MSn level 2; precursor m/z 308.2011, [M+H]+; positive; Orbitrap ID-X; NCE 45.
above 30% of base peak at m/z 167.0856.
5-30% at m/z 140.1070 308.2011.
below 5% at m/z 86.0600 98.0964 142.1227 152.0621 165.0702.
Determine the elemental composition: C21H25NO. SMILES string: CN1C2CCC1CC(OC(c1ccccc1)c1ccccc1)C2. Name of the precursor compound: benztropine.
